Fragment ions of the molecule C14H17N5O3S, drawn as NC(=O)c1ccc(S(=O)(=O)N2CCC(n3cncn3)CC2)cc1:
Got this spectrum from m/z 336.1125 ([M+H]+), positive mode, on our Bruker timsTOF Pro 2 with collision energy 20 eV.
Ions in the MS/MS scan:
70.040;0.113 "C2H4N3+", 184.007;0.056 "C7H6NO3S+", 213.033;0.434 "C8H9N2O3S+", 215.030;0.025, 267.080;0.898 "C12H15N2O3S+", 269.078;0.071, 319.086;0.111 "C14H15N4O3S+", 336.113;1.000 "C14H18N5O3S+"
Collision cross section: 166.1
